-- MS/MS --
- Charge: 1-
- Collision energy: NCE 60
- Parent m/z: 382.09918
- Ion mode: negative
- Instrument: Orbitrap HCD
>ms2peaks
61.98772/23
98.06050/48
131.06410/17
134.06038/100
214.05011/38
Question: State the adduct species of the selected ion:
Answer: [M+Cl]-
Question: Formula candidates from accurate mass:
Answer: C17H21N3O3S (-1.7 ppm), C17H24ClF2NS (+3.4 ppm), C17H19ClFN5 (-4.4 ppm); 37 CHNOPSFCl formulas within 5 ppm
Question: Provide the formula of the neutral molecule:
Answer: C17H21N3O3S
Question: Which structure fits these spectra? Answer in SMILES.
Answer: CCN=C1SC(CC(=O)Nc2ccc(C(C)=O)cc2)C(=O)N1CC
